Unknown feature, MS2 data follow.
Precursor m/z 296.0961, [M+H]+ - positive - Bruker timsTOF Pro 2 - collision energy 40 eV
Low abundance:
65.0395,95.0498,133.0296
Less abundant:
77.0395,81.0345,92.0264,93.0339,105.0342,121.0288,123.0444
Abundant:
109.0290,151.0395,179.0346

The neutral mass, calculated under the [M+H]+ assumption, is 296.0961 - 1.0073 = 295.0888 Da.
Mass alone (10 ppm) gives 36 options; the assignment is C14H17NO4S, error +3.4 ppm, RDBE 7.
Peak-by-peak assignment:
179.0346 C9H7O4+, loss of C5H11NS
151.0395 C8H7O3+, loss of C6H11NOS
121.0288 C7H5O2+, loss of C7H13NO2S
105.0342 C7H5O+, loss of C7H13NO3S; benzoyl
93.0339 C6H5O+, loss of C8H13NO3S
Everything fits CC1CN(C(=O)c2cccc(OCC(=O)O)c2)CCS1, a C14H17NO4S molecule.
